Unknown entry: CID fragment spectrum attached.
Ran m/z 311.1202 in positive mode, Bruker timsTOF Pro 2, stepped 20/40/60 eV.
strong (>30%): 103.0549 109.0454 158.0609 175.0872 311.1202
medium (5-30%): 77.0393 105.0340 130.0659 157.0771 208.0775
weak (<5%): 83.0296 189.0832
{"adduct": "[M+H]+", "formula": "C18H15FN2O2", "groups": "amide; benzene ring; aryl fluoride", "smiles": "O=C(Cc1ccccc1F)NCc1coc(-c2ccccc2)n1"}
